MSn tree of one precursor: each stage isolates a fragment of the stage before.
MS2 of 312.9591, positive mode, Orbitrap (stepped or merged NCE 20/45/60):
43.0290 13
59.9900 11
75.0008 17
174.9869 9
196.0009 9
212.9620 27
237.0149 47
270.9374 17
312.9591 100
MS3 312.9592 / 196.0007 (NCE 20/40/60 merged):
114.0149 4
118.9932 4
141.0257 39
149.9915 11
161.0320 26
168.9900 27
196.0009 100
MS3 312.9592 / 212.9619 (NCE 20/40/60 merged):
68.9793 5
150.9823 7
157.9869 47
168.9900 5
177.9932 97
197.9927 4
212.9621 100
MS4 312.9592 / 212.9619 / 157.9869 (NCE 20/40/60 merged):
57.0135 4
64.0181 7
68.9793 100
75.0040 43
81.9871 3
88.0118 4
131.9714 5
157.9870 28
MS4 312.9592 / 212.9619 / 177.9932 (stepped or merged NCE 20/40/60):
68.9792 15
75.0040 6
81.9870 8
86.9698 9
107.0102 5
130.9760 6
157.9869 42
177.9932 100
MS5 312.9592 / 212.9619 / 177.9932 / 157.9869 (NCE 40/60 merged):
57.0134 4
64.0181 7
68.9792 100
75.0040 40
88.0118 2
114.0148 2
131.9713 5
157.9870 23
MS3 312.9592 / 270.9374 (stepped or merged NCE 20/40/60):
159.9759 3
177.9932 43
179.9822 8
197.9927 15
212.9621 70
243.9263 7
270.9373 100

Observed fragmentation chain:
C8H5ClF3N4S2+, minus C2H2N3S gives C6H3ClF3NS+, minus ClFH gives C6H2F2NS+
C8H5ClF3N4S2+, minus C2H2N3S gives C6H3ClF3NS+, minus Cl gives C6H3F3NS+, minus FH gives C6H2F2NS+
C8H5ClF3N4S2+, minus CH2N2 gives C7H3ClF3N2S2+
1. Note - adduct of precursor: [M+H]+
2. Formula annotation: C8H4ClF3N4S2
3. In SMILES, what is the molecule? Nc1nnc(Sc2ncc(C(F)(F)F)cc2Cl)s1
